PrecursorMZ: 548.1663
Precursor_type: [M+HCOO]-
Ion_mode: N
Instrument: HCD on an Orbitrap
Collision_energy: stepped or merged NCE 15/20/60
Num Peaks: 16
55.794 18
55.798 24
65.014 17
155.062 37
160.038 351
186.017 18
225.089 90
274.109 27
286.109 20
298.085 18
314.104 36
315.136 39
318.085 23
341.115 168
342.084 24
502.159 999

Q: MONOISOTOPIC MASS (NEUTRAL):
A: 503.1681
Q: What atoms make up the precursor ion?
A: C27H21F3N7O3-
Q: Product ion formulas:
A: 502.159 C26H19F3N7O-, 225.089 C11H9N6-, 160.038 C7H5F3N-
Q: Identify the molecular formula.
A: C26H20F3N7O
Q: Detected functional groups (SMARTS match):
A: amide; aniline nitrogen; benzene ring; pyridine; pyrazole; pyrimidine; trifluoromethyl
Q: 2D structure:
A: Cc1ccc(C(=O)Nc2cccc(C(F)(F)F)c2)cc1Nc1nc(-c2cccnc2)nc2c1cnn2C
Q: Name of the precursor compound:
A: NVP-BHG712
